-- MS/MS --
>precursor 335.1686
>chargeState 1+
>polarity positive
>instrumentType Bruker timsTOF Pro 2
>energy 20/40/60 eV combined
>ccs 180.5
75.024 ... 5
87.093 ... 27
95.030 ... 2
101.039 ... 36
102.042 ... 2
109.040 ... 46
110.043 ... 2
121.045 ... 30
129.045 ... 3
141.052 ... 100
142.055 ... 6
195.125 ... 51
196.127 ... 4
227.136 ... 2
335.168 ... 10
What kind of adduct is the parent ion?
[M+H]+
How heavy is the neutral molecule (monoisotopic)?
334.1605
Which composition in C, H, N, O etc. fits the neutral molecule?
C17H20F2N4O
Structure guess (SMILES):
Cc1[nH]ncc1C(=O)N1CCN(C(C)c2ccc(F)cc2F)CC1
